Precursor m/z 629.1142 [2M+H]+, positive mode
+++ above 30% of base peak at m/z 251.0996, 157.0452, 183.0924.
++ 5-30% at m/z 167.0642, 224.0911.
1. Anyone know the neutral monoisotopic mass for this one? 314.0537
2. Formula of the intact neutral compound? C13H12F2N2O3S
3. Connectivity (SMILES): Cc1cnc(S(=O)(=O)Cc2ccc(OC(F)F)cc2)nc1
4. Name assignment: 2-{[4-(difluoromethoxy)phenyl]methanesulfonyl}-5-methylpyrimidine
5. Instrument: Bruker timsTOF Pro 2
6. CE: 40 eV
7. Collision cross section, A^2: 223.0
